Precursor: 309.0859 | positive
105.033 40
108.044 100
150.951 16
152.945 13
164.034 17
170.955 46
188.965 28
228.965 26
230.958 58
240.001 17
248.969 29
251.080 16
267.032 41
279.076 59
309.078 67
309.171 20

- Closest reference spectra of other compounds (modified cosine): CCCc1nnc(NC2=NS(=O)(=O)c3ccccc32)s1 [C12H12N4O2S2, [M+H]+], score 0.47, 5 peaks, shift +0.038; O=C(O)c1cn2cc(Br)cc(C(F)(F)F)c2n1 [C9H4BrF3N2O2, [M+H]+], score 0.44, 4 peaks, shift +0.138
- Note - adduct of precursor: [M+H]+
- Neutral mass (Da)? 308.0797
- Possible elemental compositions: C7H18F2N4O3S2 (-0.7 ppm), C12H13ClN6O2 (-0.7 ppm), C17H12N2O4 (-3.5 ppm), C8H14FN6O4P (-3.9 ppm), C9H14ClFN6O3 (-4.4 ppm); 33 CHNOPSFCl formulas within 5 ppm
- What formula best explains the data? C17H12N2O4
- Which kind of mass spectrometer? Orbitrap ID-X
- CE: NCE 20%
